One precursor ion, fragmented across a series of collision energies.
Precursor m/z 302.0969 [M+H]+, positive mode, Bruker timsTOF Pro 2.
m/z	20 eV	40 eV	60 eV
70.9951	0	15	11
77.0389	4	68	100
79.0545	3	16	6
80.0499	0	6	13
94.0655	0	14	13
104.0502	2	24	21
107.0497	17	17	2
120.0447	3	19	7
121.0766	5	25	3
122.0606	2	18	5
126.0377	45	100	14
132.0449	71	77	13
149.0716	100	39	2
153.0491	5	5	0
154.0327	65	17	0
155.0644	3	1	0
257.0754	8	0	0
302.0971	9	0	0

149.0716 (C8H9N2O+) rules the low-energy spectrum, and 77.0389 (C6H5+) rules the high-energy one.
{"formula": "C15H15N3O2S", "name": "5-[(2-ethyl-1,3-thiazol-4-yl)methyl]-3-(phenoxymethyl)-1,2,4-oxadiazole", "smiles": "CCc1nc(Cc2nc(COc3ccccc3)no2)cs1"}
